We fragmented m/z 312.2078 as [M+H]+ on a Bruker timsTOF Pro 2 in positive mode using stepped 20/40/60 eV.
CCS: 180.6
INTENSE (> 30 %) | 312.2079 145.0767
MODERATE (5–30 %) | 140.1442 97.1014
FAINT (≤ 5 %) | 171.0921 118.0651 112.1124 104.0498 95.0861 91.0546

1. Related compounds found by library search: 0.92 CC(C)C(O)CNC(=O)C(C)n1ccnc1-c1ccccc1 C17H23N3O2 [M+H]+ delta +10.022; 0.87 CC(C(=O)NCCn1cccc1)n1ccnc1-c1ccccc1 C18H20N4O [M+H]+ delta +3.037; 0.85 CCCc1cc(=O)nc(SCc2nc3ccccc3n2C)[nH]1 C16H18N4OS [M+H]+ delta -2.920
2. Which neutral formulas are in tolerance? C11H27ClFN7 (+1.5 ppm), C19H25N3O (+2.4 ppm), C9H23F2N9O (+3.7 ppm), C13H30ClN3O3 (+9.5 ppm); 15 CHNOPSFCl formulas within 10 ppm
3. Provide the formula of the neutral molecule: C19H25N3O
4. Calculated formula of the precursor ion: C19H26N3O+
5. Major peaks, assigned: 145.0767 C9H9N2+, 140.1442 C9H18N+, 104.0498 C7H6N+, 97.1014 C7H13+
6. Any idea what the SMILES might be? CC1CCCC(NC(=O)C(C)n2ccnc2-c2ccccc2)C1
